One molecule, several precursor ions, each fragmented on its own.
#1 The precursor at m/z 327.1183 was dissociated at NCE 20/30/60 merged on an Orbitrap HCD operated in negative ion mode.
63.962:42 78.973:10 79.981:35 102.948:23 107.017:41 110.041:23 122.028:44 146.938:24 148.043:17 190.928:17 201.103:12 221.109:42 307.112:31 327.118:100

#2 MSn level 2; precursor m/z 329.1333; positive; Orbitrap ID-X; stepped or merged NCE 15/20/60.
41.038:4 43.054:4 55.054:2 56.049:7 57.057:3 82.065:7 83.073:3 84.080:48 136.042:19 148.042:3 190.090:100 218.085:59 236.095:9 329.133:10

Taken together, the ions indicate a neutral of 328.1256 from 327.1183 as [M-H]-; 328.1260 from 329.1333 as [M+H]+.
Formula: C15H21FN2O3S
Fragments: from the [M+H]+ precursor, 218.085 C9H16NO3S+, 190.090 C8H16NO2S+, 136.042 C4H10NO2S+, 84.080 C5H10N+, 82.065 C5H8N+
Smiles: O=S(=O)(CCC)N1CCC(C(=O)Nc2ccccc2F)CC1
